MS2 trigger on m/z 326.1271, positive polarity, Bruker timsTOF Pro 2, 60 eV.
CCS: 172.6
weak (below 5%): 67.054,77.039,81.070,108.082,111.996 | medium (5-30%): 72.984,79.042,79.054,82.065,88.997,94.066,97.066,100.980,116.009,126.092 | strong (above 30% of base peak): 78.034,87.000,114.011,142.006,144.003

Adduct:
[M+H]+
Possible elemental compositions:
C15H20ClN3O3 (+1.6 ppm), C13H19N5O3S (-3.2 ppm), C9H21ClN7O2P (+4.7 ppm), C8H17ClFN9O2 (+6.3 ppm), C15H23Cl2F2N (+7.0 ppm); 46 CHNOPSFCl formulas within 10 ppm
Best-fit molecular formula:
C15H20ClN3O3
Elucidated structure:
c1(C(=O)N2CC3COCCC3(C(=O)NC)C2)cc(Cl)cn1C
